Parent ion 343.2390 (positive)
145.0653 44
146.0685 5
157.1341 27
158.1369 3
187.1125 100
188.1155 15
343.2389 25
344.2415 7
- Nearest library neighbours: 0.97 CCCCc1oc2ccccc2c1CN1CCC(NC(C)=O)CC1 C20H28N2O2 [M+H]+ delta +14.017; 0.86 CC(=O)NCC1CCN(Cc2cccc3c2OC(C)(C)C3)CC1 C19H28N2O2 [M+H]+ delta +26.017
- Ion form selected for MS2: [M+H]+
- What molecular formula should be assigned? C21H30N2O2
- Fragment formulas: 187.1125 C13H15O+; 157.1341 C8H17N2O+; 145.0653 C10H9O+
- To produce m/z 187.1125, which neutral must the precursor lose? C8H16N2O
- Molecular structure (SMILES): CCCCc1oc2ccccc2c1CN1CCC(N(C)C(C)=O)CC1
- Which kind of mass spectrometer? Bruker timsTOF Pro 2
- Collision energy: 20 eV
- Collision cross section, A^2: 187.5
